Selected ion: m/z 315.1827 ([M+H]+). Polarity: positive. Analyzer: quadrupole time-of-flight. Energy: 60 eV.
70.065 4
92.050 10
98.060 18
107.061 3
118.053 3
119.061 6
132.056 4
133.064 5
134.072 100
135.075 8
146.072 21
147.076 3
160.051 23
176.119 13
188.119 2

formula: C17H22N4O2
fragments: 176.119 C10H14N3+; 160.051 C8H6N3O+; 146.072 C8H8N3+; 134.072 C7H8N3+; 132.056 C7H6N3+; 119.061 C7H7N2+; 98.060 C5H8NO+; 92.050 C6H6N+
diagnostic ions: 70.065 = pyrrolinium (proline/pyrrolidine immonium)
name: 1-acetyl-N-(1-propyl-1H-1,3-benzodiazol-2-yl)pyrrolidine-3-carboxamide
smiles: CCCn1c(NC(=O)C2CCN(C(C)=O)C2)nc2ccccc21
